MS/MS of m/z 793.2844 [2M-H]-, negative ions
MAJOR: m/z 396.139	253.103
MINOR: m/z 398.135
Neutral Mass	397.1460
Formula	C21H23N3O3S
Smiles	Cc1ccc(S(=O)(=O)N2CCCN(C(=O)c3c[nH]c4ccccc34)CC2)cc1
Instrument	Bruker timsTOF Pro 2
Collision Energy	60 eV
Ccs	264.6
